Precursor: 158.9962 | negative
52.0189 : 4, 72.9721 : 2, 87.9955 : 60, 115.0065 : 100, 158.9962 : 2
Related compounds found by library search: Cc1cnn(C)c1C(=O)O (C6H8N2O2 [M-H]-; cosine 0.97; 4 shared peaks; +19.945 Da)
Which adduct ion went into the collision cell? [M-H]-
Molecule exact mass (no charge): 160.0040
Formula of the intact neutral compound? C5H5ClN2O2
SMILES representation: Cn1ncc(Cl)c1C(=O)O
Compound: 4-chloro-1-methyl-1H-pyrazole-5-carboxylic acid
Instrument: Orbitrap ID-X
Collision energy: 20% (normalized)
